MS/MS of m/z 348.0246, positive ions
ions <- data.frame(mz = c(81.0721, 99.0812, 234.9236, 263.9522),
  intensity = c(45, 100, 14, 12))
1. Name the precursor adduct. [M+H]+
2. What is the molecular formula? C13H18BrNO3S
3. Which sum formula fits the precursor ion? C13H19BrNO3S+
4. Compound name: 4-bromo-2-methyl-N-[1-(oxolan-3-yl)ethyl]benzene-1-sulfonamide
5. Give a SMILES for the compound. Cc1cc(Br)ccc1S(=O)(=O)NC(C)C1CCOC1
6. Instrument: Bruker timsTOF Pro 2
7. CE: 20 eV
8. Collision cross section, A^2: 166.3
